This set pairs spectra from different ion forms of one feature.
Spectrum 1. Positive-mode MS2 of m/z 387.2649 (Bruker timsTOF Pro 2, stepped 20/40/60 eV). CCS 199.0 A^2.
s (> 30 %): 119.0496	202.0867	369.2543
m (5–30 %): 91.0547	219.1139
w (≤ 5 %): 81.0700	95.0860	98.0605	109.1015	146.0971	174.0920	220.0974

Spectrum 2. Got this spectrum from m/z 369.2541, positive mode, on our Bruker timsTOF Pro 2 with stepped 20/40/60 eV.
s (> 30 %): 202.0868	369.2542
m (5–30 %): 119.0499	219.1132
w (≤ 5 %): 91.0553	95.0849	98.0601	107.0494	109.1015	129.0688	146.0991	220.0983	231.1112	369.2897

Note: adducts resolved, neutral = 386.2576 from 387.2649 as [M+H]+, 386.2574 from 369.2541 as [M+H-H2O]+.
Formula	C23H34N2O3
Fragments	from the [M+H]+ precursor, 369.2543 C23H33N2O2+, 219.1139 C12H15N2O2+, 202.0867 C12H12NO2+, 119.0496 C8H7O+, 91.0547 C7H7+
Smiles	CC(C)(C)C1CCC(O)(CNC(=O)c2cccc(CN3CCCC3=O)c2)CC1
